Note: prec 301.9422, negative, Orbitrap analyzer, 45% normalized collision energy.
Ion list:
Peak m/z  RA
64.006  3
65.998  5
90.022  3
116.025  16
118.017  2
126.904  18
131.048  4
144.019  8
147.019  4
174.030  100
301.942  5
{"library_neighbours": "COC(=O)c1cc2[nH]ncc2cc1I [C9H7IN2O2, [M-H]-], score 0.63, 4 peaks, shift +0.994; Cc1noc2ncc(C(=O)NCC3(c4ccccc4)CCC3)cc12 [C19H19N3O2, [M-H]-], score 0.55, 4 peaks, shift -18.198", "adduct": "[M-H]-", "formula": "C8H6IN3O2", "fragments": "174.030 C8H4N3O2-, 147.019 C7H3N2O2-, 144.019 C7H2N3O-, 131.048 C7H5N3-, 126.904 I-, 116.025 C6H2N3-", "neutral_losses": "HI (hydrogen iodide) to 174.030", "diagnostic_ions": "126.904 = iodide", "smiles": "COC(=O)c1cnc2n[nH]c(I)c2c1", "name": "METHYL 3-IODO-1H-PYRAZOLO[3,4-B]PYRIDINE-5-CARBOXYLATE"}
